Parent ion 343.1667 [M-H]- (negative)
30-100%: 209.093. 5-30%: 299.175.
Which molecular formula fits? C19H24N2O4. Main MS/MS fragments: 299.175 C18H23N2O2-, 209.093 C10H13N2O3-. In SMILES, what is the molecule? COc1ccc(CNC(=O)NC(CO)Cc2ccccc2)cc1OC. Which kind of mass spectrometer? Bruker timsTOF Pro 2. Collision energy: 20 eV. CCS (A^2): 187.0.
